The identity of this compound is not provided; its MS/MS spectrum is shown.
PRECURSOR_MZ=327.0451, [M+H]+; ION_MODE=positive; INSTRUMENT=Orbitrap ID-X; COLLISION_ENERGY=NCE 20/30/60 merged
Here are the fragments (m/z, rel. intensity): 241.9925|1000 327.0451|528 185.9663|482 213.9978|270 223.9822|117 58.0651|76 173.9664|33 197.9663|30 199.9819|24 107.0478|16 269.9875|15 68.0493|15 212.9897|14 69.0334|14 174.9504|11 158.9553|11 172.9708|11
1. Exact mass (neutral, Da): 326.0378
2. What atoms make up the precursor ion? C12H16BrN4O2+
3. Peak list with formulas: 241.9925 C8H9BrN3O+, 223.9822 C8H7BrN3+, 213.9978 C7H9BrN3+, 185.9663 C5H5BrN3+, 58.0651 C3H8N+
4. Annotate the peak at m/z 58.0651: C3H8N+
5. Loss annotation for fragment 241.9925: C4H7NO
6. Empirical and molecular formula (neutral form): C12H15BrN4O2
7. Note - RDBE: 7
8. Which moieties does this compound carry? amide; aniline nitrogen; morpholine; pyrimidine; aryl bromide
9. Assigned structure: O=C(NC1CC1)C1CN(c2ncc(Br)cn2)CCO1
